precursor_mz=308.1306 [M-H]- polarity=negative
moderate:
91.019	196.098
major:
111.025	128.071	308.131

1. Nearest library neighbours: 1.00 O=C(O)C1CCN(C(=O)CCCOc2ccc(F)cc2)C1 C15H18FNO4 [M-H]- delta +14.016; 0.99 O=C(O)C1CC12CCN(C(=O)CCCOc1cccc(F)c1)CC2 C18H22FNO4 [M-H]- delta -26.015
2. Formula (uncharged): C16H20FNO4
3. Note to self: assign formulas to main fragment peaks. 196.098 C10H14NO3-; 128.071 C6H10NO2-; 111.025 C6H4FO-
4. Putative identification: 1-[4-(4-fluorophenoxy)butanoyl]-3-methylpyrrolidine-3-carboxylic acid
5. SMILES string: c1(OCCCC(=O)N2CCC(C)(C(=O)O)C2)ccc(F)cc1
6. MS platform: Bruker timsTOF Pro 2
7. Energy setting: 20/40/60 eV combined
8. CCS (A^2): 172.2
